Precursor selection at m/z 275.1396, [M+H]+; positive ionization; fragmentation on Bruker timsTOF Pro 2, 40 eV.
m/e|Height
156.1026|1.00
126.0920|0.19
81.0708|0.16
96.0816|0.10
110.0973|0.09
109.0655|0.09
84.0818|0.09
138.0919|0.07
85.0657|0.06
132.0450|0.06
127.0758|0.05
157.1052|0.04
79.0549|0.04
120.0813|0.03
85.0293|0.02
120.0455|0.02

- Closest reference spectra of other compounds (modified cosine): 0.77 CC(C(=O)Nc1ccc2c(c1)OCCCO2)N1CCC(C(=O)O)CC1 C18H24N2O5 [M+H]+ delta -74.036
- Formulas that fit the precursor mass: C15H18N2O3 (+2.1 ppm), C13H20F2N2S (+2.9 ppm), C13H15FN6 (-6.9 ppm); 18 CHNOPSFCl formulas within 10 ppm
- Assigned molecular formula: C15H18N2O3
- Which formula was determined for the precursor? C15H19N2O3+
- Write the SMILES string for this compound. O=C(O)CCC1CCCN1Cc1nc2ccccc2o1
